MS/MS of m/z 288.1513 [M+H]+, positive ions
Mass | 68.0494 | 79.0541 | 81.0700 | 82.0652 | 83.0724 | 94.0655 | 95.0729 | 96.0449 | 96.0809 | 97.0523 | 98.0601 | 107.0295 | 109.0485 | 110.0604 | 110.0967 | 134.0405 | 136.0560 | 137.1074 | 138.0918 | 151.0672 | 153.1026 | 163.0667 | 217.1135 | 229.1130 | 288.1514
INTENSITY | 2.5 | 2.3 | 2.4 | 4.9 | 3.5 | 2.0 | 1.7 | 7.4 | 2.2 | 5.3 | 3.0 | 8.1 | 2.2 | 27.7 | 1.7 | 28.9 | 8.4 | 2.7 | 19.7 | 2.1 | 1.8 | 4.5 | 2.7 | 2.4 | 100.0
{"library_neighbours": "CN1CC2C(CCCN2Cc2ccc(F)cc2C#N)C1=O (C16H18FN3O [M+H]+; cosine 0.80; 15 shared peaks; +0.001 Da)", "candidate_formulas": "C16H18FN3O (+2.2 ppm), C16H21N3S (-5.6 ppm), C11H18F5N3 (+6.7 ppm); 17 CHNOPSFCl formulas within 10 ppm", "formula": "C16H18FN3O", "precursor_ion": "C16H19FN3O+", "fragments": "138.0918 C8H12NO+; 134.0405 C8H5FN+; 110.0604 C6H8NO+", "smiles": "CN1CC2C(CCCN2Cc2cc(F)ccc2C#N)C1=O", "instrument": "Bruker timsTOF Pro 2", "collision_energy": "stepped 20/40/60 eV", "ccs": "162.7"}
